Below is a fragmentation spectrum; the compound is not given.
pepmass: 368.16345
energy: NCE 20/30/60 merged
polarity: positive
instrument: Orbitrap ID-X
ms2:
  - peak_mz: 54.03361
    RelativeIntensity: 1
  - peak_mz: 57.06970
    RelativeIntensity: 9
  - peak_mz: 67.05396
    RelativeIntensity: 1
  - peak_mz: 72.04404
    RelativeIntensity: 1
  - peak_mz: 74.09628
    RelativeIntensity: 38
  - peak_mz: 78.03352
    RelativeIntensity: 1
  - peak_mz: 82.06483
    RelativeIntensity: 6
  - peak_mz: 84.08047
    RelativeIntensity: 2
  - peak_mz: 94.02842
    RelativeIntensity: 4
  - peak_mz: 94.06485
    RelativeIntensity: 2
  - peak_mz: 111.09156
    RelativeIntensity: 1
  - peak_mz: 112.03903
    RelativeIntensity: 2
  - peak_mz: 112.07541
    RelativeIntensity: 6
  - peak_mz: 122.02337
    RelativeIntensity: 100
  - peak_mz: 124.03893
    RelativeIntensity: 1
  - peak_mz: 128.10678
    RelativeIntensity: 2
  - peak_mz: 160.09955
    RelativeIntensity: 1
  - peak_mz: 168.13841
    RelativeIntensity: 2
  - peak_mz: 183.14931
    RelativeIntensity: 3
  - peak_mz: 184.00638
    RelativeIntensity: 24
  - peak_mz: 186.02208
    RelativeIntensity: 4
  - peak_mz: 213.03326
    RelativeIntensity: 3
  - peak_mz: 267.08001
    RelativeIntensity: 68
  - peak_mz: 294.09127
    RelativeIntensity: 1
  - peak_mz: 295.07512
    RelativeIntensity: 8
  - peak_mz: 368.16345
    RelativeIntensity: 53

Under [M+H]+, neutral M equals 368.16345 - 1.0073 = 367.1562 Da.
Taking C17H25N3O4S from the 38 candidates at 5 ppm (-1.1 ppm error, RDBE 7).
Interpretation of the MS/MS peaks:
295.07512 C13H15N2O4S+, loss of C4H11N
267.08001 C12H15N2O3S+, loss of C5H11NO
186.02208 C7H8NO3S+, loss of C10H18N2O
184.00638 C7H6NO3S+, loss of C10H20N2O
112.07541 C6H10NO+, loss of C11H16N2O3S
82.06483 C5H8N+, loss of C12H18N2O4S
74.09628 C4H12N+, loss of C13H14N2O4S
57.06970 C4H9+, loss of C13H17N3O4S; butyl cation
Best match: C1CC(C(=O)NCC(C)C)CCN1C(=O)c1ccc(S(C)(=O)=O)nc1 [C17H25N3O4S]
